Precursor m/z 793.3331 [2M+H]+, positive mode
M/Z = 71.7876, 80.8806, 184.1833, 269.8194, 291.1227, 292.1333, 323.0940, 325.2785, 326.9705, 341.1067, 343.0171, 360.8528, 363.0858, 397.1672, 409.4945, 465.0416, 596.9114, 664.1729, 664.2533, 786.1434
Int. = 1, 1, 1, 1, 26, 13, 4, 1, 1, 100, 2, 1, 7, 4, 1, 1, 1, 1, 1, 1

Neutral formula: C21H24N4O2S
functional_groups: amide, benzene ring, pyridine, pyrazole
Can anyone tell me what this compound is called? 5-methyl-N-{3-[(2-methylpropane-2-sulfinyl)methyl]phenyl}-1-(pyridin-2-yl)-1H-pyrazole-4-carboxamide
What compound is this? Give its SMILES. Cc1c(C(=O)Nc2cccc(CS(=O)C(C)(C)C)c2)cnn1-c1ccccn1
Instrument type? Bruker timsTOF Pro 2
CE: 60 eV
Collision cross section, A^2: 285.6
